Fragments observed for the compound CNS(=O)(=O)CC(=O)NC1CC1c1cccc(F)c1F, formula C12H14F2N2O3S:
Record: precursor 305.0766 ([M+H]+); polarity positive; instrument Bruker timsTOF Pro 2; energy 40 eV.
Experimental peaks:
m/e,INTENSITY,Ion
153.051,100.0,C9H7F2+
170.078,97.3,C9H10F2N+
127.036,96.6,C7H5F2+
133.046,64.6,
151.036,22.7,C9H5F2+
141.052,19.4,C8H7F2+
150.072,10.4,
182.078,10.2,C10H10F2N+
135.048,9.5,
167.054,8.6,
155.055,8.3,
165.052,6.9,
